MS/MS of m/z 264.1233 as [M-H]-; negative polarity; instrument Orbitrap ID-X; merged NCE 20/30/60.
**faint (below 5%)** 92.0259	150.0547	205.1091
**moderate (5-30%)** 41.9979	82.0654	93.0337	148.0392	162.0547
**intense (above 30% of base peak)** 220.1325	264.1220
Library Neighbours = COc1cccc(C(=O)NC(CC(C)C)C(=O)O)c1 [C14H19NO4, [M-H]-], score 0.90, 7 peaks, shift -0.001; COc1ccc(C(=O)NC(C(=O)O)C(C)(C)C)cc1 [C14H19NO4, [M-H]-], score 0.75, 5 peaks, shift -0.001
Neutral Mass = 265.1314
Candidate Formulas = C9H20ClN5O2 (+0.1 ppm), C15H20FNS (+2.0 ppm), C12H21F2NOS (-2.3 ppm), C14H19NO4 (-3.1 ppm); 6 CHNOPSFCl formulas within 5 ppm
Formula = C14H19NO4
Fragments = 220.1325 C13H18NO2-, 205.1091 C12H15NO2-, 162.0547 C9H8NO2-, 148.0392 C8H6NO2-, 93.0337 C6H5O-, 92.0259 C6H4O-, 82.0654 C5H8N-, 41.9979 CNO-
Diagnostic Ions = 41.9979 = cyanate
Class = Organic acids and derivatives > Carboxylic acids and derivatives > Amino acids, peptides, and analogues
Smiles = COc1ccc(C(=O)NC(CC(C)C)C(=O)O)cc1
